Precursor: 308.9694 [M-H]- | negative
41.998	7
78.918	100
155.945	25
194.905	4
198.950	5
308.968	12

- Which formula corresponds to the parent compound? C12H11BrN2OS
- Key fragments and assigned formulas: 155.945 C5H3BrN-; 78.918 Br-; 41.998 CNO-
- Can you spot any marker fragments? 78.918 = bromide; 41.998 = cyanate
- Which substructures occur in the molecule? amide; pyridine; thiophene; aryl bromide
- Tentative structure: O=C(NCCc1cccs1)c1cncc(Br)c1
- What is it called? 5-bromo-N-[2-(2-thienyl)ethyl]nicotinamide
- Instrument: Orbitrap ID-X
- CE: NCE 30
